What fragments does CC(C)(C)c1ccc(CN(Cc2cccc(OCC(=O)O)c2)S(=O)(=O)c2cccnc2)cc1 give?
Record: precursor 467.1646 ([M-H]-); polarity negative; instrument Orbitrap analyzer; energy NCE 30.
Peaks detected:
141.996;11%, 303.116;20%, 409.157;100%, 467.162;13%.
